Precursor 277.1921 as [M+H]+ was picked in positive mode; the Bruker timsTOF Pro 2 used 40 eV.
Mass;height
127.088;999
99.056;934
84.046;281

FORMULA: C16H24N2O2
SMILES: CC(C)(C)c1ccccc1OCCNC(=O)N1CCC1
